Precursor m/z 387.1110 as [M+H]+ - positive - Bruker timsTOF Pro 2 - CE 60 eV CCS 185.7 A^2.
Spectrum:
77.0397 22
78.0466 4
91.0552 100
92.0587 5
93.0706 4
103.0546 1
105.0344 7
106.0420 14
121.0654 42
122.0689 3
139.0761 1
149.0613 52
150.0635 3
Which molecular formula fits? C16H17F3N4O2S. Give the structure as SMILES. COc1cc(C(=O)N2CCN(c3nnc(C(F)(F)F)s3)CC2)ccc1C.
